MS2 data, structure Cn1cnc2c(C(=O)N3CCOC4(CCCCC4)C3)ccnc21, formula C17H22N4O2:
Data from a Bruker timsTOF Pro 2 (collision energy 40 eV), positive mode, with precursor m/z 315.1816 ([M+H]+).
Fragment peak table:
160.0513 | 999 = C8H6N3O+; 132.0563 | 450 = C7H6N3+; 203.0934 | 440 = C10H11N4O+; 159.0676 | 292 = C8H7N4+; 178.0621 | 134; 95.0860 | 94 = C7H11+; 138.1286 | 56 = C9H16N+; 297.1718 | 51 = C17H21N4O+; 150.0668 | 45; 136.1129 | 26 = C9H14N+; 93.0704 | 20 = C7H9+.
Collision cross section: 176.9
